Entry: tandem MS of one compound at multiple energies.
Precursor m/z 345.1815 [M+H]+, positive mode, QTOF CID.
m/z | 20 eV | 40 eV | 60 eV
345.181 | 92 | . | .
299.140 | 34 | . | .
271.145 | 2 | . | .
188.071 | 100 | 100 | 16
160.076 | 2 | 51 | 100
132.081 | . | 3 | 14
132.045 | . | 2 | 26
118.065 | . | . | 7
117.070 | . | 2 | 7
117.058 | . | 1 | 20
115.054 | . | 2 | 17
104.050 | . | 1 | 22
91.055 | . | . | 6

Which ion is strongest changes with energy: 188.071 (C11H10NO2+) at the low end, 160.076 (C10H10NO+) at the high end.
fragments: 299.140 C17H19N2O3+; 188.071 C11H10NO2+; 160.076 C10H10NO+; 132.081 C9H10N+; 132.045 C8H6NO+; 117.058 C8H7N+; 115.054 C9H7+; 104.050 C7H6N+
formula: C19H24N2O4
smiles: CCOC(=O)C1CCCN(C(=O)c2cccc(N3CCCC3=O)c2)C1
